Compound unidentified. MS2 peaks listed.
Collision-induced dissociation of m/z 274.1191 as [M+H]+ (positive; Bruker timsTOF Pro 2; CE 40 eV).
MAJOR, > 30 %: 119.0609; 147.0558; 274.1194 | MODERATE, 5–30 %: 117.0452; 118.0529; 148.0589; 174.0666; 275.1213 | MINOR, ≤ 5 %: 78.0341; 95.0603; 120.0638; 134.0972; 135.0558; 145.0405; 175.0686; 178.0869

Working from [M+H]+: M = 274.1191 - 1.0073 = 273.1118 Da.
Filtering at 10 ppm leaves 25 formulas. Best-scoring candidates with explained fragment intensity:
C7H21ClN5O2P -1.2 ppm, 45%
C14H15N3O3 +1.8 ppm, 88%
C8H16N7O2P +5.5 ppm, 82%
C12H12FN7 -7.3 ppm, 37%
Fragment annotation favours C14H15N3O3, with a +1.8 ppm error and RDBE of 9.
Product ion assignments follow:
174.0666 C9H8N3O+, loss of C5H8O2
147.0558 C8H7N2O+, loss of C6H9NO2
119.0609 C7H7N2+, loss of C7H9NO3
118.0529 C7H6N2+, loss of C7H10NO3
117.0452 C7H5N2+, loss of C7H11NO3
Structural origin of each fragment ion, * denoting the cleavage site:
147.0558 *C(=O)c1ccc2nccn2c1
119.0609 *c1ccc2nccn2c1
118.0529 *c1ccc2nccn2c1
117.0452 *c1ccc2nccn2c1
Top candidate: 1-{imidazo[1,2-a]pyridine-6-carbonyl}-3-methylpyrrolidine-3-carboxylic acid, C14H15N3O3, SMILES CC1(C(=O)O)CCN(C(=O)c2ccc3nccn3c2)C1
FYI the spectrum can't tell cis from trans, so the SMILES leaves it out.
